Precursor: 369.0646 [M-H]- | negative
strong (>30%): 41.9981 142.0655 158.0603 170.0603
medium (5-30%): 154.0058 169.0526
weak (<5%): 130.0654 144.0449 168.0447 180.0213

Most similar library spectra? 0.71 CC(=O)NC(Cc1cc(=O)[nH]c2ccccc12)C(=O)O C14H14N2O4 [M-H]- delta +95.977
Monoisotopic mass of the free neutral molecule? 370.0720
Determine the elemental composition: C19H15ClN2O4
Compute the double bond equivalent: 13
Likely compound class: Benzenoids > Benzene and substituted derivatives > Benzoic acids and derivatives
Functional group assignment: carboxylic acid; amide; benzene ring; pyridine; aryl chloride
Library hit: rebamipide
Structure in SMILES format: O=C(NC(Cc1cc(=O)[nH]c2ccccc12)C(=O)O)c1ccc(Cl)cc1
Which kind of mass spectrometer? Orbitrap ID-X
Collision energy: NCE 60%
